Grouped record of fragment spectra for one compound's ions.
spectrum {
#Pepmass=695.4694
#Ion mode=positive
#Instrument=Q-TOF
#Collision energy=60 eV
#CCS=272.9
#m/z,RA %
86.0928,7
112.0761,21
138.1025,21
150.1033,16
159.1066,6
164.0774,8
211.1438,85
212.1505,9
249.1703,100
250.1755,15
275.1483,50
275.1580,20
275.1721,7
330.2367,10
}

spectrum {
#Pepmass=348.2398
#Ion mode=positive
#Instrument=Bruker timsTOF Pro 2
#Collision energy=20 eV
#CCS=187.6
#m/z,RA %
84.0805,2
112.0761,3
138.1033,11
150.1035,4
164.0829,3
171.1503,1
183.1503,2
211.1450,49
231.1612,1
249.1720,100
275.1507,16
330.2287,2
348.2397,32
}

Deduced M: 347.2311 from 695.4694 as [2M+H]+; 347.2325 from 348.2398 as [M+H]+.
- what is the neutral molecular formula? C18H29N5O2
- Major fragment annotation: from the [M+H]+ precursor, 275.1507 C14H19N4O2+; 249.1720 C13H21N4O+; 211.1450 C11H19N2O2+; 150.1035 C8H12N3+; 138.1033 C7H12N3+
- Report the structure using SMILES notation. C1(C(=O)Nc2[nH]nc(C3CC3)c2C)CCCN(C(=O)NCC(C)C)C1
